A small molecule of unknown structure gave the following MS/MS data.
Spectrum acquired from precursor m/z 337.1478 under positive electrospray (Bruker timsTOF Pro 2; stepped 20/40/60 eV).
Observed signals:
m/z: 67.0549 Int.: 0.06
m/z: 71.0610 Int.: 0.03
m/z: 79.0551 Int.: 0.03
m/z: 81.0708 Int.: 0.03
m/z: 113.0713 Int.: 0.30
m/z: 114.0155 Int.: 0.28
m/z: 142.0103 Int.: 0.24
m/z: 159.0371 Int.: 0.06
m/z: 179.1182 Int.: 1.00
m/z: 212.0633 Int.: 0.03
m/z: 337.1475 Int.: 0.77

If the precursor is [M+H]+, then M = 337.1478 - 1.0073 = 336.1405 Da.
formula_candidates=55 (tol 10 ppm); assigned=C16H18F2N4O2; error=+2.2 ppm; rdbe=9
Going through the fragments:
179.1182 C10H15N2O+, loss of C6H4F2N2O
159.0371 C6H5F2N2O+, loss of C10H14N2O
142.0103 C6H2F2NO+, loss of C10H17N3O
114.0155 C5H2F2N+, loss of C11H17N3O2
113.0713 C5H9N2O+, loss of C11H10F2N2O
81.0708 C6H9+, loss of C10H10F2N4O2
71.0610 C3H7N2+, loss of C13H12F2N2O2
67.0549 C5H7+, loss of C11H12F2N4O2
With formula C16H18F2N4O2, the structure that explains the spectrum is Fc1cnc(C(=O)NC2CCC(Cc3nnc(CC)o3)C2)c(F)c1.
